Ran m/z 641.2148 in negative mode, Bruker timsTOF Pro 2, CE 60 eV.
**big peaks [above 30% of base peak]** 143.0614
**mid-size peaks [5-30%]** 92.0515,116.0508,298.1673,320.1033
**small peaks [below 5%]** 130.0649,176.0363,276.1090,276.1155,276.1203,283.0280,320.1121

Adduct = [2M-H]-
Formula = C18H15N3O3
Fragments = 320.1033 C18H14N3O3-, 143.0614 C9H7N2-, 116.0508 C8H6N-
Smiles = C(=O)(Nc1cc(C(=O)O)ccc1C)c1cnn(-c2ccccc2)c1
